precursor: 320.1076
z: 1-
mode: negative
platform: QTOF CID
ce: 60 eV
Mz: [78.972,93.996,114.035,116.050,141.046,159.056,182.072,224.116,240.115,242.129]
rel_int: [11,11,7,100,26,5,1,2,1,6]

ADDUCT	[M-H]-
NEUTRAL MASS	321.1147
FORMULA	C15H19N3O3S
PRECURSOR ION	C15H18N3O3S-
RDBE	8
SMILES	CS(=O)(=O)N1CCCC1CNC(=O)c1cccc2cc[nH]c12
